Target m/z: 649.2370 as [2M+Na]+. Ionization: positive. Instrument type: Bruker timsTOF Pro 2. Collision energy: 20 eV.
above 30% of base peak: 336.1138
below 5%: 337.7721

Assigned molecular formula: C17H19N3OS
Major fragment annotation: 336.1138 C17H19N3NaOS+
